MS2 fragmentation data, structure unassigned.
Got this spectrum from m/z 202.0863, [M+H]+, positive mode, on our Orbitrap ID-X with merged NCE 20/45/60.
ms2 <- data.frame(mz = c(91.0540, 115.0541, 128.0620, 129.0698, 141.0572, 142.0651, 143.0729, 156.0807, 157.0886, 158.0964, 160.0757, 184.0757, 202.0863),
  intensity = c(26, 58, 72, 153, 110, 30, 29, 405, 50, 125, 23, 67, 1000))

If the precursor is [M+H]+, then M = 202.0863 - 1.0073 = 201.0790 Da.
Within 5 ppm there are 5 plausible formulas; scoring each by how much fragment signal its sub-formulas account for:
C12H11NO2 +0.2 ppm, 100%
C4H13ClFN5O -1.2 ppm, 8%
C5H11N7S -3.2 ppm, 0%
C7H14F3NS -4.4 ppm, 0%
C7H12ClN5 +4.5 ppm, 2%
m/z 156.0807 is explained by C12H11NO2 as C11H10N+; no subformula of C4H13ClFN5O matches it.
Fragment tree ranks C12H11NO2 first (+0.2 ppm, RDBE 8).
Main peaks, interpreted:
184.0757 C12H10NO+, loss of water (H2O)
158.0964 C11H12N+, loss of carbon dioxide (CO2)
157.0886 C11H11N+, loss of CHO2
156.0807 C11H10N+, loss of formic acid (or H2O + CO) (CH2O2)
141.0572 C10H7N+, loss of C2H5O2
Portions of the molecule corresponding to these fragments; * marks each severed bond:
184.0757 *C(=O)c1cc2ccc(C)cc2nc1C
158.0964 *c1cc2ccc(C)cc2nc1C
157.0886 *c1cc2ccc(C)cc2nc1C
156.0807 *c1cc2ccc(C)cc2nc1C
Result: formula C12H11NO2, SMILES Cc1ccc2cc(C(=O)O)c(C)nc2c1
